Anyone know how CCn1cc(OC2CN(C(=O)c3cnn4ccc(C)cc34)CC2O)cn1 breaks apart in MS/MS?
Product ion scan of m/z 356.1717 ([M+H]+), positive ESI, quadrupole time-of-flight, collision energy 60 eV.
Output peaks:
77.0389:7 104.0498:11 131.0608:17[C8H7N2+] 159.0558:100[C9H7N2O+]
CCS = 190.2
